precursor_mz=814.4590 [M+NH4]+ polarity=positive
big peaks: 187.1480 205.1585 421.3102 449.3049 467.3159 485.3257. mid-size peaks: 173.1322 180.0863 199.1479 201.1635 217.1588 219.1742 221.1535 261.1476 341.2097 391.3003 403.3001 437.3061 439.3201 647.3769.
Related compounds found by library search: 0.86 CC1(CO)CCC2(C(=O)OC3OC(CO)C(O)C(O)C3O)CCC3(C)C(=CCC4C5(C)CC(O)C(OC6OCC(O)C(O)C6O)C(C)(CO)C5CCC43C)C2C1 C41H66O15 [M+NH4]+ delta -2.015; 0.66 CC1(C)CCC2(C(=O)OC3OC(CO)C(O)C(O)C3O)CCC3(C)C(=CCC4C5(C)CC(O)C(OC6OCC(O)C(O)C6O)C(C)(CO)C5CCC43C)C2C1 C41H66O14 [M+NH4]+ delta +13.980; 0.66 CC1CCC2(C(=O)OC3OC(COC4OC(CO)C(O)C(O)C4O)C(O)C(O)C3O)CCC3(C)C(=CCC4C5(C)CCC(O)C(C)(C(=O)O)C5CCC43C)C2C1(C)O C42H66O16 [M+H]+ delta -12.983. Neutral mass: 796.4245. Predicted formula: C41H64O15. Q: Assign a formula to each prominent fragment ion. 485.3257 C30H45O5+; 467.3159 C30H43O4+; 449.3049 C30H41O3+; 421.3102 C29H41O2+; 403.3001 C29H39O+; 219.1742 C15H23O+; 205.1585 C14H21O+; 187.1480 C14H19+. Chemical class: Prenol lipids / Terpene glycosides. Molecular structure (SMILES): CC1(C=O)CCC2(C(=O)OC3OC(CO)C(O)C(O)C3O)CCC3(C)C(=CCC4C5(C)CC(O)C(OC6OCC(O)C(O)C6O)C(C)(CO)C5CCC43C)C2C1. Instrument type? Orbitrap ID-X. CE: NCE 20.
